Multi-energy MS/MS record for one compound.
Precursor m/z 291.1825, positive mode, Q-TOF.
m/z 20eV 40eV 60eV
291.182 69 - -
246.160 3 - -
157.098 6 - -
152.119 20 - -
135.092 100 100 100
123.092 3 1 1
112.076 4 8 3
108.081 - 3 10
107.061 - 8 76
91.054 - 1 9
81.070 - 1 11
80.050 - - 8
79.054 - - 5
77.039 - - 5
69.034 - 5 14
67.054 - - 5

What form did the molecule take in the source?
[M+H]+
Give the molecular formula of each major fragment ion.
152.119 C8H14N3+, 135.092 C8H11N2+, 108.081 C7H10N+, 107.061 C6H7N2+, 81.070 C6H9+, 69.034 C4H5O+
Elemental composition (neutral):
C15H22N4O2
Annotated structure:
CC1CC(=O)NC(C(=O)NCc2[nH]nc3c2CCCC3)C1
